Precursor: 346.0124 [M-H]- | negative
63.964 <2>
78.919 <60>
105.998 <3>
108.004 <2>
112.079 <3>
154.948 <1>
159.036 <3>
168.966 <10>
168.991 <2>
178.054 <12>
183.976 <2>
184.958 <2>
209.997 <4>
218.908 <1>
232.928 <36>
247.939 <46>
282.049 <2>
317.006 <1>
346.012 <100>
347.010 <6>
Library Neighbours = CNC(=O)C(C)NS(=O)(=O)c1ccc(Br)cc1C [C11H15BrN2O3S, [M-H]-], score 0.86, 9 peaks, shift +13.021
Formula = C13H18BrNO3S
Smiles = Cc1cc(Br)ccc1S(=O)(=O)NC(C)C1CCOC1
Name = 4-bromo-2-methyl-N-[1-(oxolan-3-yl)ethyl]benzene-1-sulfonamide
Instrument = Bruker timsTOF Pro 2
Collision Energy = 40 eV
Ccs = 168.0
